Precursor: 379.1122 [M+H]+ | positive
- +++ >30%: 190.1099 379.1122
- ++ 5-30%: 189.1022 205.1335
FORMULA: C18H19FN2O4S
SMILES: COc1ccc(F)cc1S(=O)(=O)Nc1ccc(N2CCCCC2=O)cc1
INSTRUMENT: Orbitrap ID-X
COLLISION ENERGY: NCE 20
